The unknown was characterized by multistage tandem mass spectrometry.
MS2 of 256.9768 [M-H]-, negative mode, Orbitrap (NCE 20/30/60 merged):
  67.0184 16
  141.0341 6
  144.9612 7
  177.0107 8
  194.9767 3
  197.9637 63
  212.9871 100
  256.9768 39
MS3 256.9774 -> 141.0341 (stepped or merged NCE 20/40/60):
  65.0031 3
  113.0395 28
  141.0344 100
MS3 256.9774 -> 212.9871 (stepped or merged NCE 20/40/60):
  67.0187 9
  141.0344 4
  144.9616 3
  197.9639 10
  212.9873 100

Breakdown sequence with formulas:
C11H7Cl2O3- -(CH2Cl2O2)-> C10H5O-
C11H7Cl2O3- -(CO2)-> C10H7Cl2O-
Formula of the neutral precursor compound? C11H8Cl2O3
Suggested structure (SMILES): O=C(O)C1CC1C(=O)c1ccc(Cl)c(Cl)c1
